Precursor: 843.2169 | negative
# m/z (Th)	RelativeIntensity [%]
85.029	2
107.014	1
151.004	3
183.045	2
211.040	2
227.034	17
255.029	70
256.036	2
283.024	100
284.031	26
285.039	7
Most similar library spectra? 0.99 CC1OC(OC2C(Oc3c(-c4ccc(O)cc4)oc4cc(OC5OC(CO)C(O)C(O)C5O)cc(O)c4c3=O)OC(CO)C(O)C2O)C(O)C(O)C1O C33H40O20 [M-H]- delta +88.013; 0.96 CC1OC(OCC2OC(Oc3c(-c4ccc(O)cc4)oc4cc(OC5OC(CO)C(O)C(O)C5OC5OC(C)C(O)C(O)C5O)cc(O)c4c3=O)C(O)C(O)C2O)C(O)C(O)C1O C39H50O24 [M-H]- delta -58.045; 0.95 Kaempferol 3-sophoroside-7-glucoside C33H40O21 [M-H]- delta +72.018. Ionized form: [M+HCOO]-. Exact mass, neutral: 798.2219. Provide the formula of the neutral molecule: C35H42O21. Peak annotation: 285.039 C15H9O6-; 284.031 C15H8O6-; 283.024 C15H7O6-; 255.029 C14H7O5-. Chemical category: Phenylpropanoids and polyketides > Flavonoids > Flavonoid glycosides. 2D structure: CC(=O)OCC1OC(Oc2c(-c3ccc(O)cc3)oc3cc(OC4OC(CO)C(O)C(O)C4O)cc(O)c3c2=O)C(OC2OC(C)C(O)C(O)C2O)C(O)C1O. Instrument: Orbitrap ID-X. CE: NCE 60.
